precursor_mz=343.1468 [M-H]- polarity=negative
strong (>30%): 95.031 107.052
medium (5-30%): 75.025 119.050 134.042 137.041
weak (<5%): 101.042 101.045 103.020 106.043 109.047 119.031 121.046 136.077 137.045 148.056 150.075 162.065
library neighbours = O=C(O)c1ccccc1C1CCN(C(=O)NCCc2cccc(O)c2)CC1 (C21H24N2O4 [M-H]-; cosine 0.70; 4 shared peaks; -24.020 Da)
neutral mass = 344.1536
formula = C19H21FN2O3
smiles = O=C(NCCc1cccc(O)c1)N1CCOC(c2cccc(F)c2)C1
instrument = Bruker timsTOF Pro 2
collision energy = 60 eV
ccs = 178.7
